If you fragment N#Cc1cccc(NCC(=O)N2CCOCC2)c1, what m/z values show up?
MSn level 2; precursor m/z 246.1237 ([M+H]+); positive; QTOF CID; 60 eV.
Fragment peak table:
(74.015, 5)
(75.023, 22)
(76.020, 5)
(76.031, 3)
(77.039, 33)
(88.075, 4)
(102.034, 100)
(104.050, 40)
(129.047, 2)
(130.040, 6)
(131.061, 61)
